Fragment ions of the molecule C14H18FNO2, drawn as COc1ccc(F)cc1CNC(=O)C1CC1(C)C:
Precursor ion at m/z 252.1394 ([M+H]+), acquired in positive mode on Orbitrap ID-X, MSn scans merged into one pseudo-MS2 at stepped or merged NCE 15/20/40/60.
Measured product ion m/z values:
57.013 11, 83.029 74, 97.065 72, 109.045 91, 111.061 14, 139.055 100, 156.082 14, 252.140 14.
